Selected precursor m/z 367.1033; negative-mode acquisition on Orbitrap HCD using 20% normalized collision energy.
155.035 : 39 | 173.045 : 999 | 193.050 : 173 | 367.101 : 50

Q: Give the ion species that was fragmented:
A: [M-H]-
Q: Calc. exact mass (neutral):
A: 368.1107
Q: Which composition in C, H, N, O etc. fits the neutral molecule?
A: C17H20O9
Q: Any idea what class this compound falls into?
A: Organooxygen compounds / Alcohols and polyols
Q: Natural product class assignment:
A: Shikimates and Phenylpropanoids > Phenylpropanoids (C6-C3)
Q: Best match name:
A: 4-Feruloylquinic acid
Q: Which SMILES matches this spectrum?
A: COc1cc(C=CC(=O)OC2C(O)CC(O)(C(=O)O)CC2O)ccc1O
Q: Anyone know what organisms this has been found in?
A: Coffea canephora, Coffea arabica
